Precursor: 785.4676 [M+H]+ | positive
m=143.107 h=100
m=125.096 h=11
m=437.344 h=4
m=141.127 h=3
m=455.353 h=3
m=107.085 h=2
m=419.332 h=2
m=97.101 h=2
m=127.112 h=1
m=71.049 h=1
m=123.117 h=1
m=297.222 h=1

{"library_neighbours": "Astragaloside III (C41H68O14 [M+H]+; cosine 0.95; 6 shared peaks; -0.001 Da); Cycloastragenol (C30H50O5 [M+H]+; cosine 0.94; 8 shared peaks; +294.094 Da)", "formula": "C41H68O14", "class": "Steroidal glycosides", "groups": "alcohol, glycoside, steroid-type tetracycle", "name": "Astragaloside IV", "smiles": "CC(C)(O)C1CCC(C)(C2C(O)CC3(C)C4CC(OC5OC(CO)C(O)C(O)C5O)C5C(C)(C)C(OC6OCC(O)C(O)C6O)CCC56CC46CCC23C)O1", "main_family": "Fabaceae", "instrument": "Orbitrap ID-X", "collision_energy": "NCE 15"}
